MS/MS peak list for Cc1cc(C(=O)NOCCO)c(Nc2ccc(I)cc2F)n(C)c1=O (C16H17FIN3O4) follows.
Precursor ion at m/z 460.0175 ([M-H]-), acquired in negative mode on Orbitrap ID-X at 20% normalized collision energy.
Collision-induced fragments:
+++ (over 30%): [377.972]
++ (5 to 30%): [126.904	397.979 [C14H10FIN3O2-]	460.016 [C16H16FIN3O4-]]
+ (up to 5%): [41.998 [CNO-]	398.987]
